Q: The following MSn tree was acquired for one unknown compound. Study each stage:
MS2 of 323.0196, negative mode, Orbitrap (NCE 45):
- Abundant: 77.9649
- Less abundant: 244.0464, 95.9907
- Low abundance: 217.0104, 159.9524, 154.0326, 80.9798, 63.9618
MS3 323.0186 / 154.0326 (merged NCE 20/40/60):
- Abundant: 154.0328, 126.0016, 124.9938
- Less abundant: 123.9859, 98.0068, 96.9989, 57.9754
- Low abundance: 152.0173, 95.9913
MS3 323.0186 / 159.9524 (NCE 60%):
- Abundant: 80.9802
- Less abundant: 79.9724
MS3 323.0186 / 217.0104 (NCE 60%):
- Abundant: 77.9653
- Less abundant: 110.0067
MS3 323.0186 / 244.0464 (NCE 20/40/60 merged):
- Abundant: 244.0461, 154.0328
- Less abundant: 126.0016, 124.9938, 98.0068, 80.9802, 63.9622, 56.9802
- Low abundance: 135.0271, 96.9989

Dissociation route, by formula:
C10H15N2O4S3-, minus C6H13NO2S gives C4H2NO2S2-
C10H15N2O4S3-, minus C3H6O2S gives C7H9N2O2S2-
C10H15N2O4S3-, minus HNO2S gives C10H14NO2S2-
What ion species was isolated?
[M-H]-
Proposed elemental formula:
C10H16N2O4S3
Compound:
dorzolamide
Propose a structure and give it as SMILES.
CCNC1CC(C)S(=O)(=O)c2sc(S(N)(=O)=O)cc21
